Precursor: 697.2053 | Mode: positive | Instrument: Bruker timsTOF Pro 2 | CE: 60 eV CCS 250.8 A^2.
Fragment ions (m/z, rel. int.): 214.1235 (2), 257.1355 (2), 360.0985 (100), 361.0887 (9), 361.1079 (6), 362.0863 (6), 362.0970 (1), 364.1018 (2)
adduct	[2M+Na]+
formula	C15H19N3O4S
rdbe	8
